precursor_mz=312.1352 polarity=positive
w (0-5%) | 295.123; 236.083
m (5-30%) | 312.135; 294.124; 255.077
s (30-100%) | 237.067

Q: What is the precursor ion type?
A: [M+H]+
Q: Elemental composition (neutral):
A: C17H17N3O3
Q: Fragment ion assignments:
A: 294.124 C17H16N3O2+, 237.067 C14H9N2O2+
Q: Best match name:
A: 3-(furan-2-yl)-N-[(2S)-1-hydroxypropan-2-yl]-1-phenyl-1H-pyrazole-5-carboxamide
Q: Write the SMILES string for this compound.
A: CC(CO)NC(=O)c1cc(-c2ccco2)nn1-c1ccccc1
Q: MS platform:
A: Bruker timsTOF Pro 2
Q: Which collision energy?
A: 20 eV
Q: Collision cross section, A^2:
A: 177.1
